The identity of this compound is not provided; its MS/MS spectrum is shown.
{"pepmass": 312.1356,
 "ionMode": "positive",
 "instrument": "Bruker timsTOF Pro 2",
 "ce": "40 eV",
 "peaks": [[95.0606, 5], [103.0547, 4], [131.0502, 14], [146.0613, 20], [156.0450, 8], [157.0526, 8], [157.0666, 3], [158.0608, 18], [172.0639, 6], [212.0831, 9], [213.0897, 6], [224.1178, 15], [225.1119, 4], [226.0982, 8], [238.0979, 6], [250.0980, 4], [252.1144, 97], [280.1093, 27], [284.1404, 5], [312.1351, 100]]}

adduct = [M+H]+
formula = C17H17N3O3
smiles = COC(=O)C1CCc2nnc(-c3oc4ccccc4c3C)n2C1
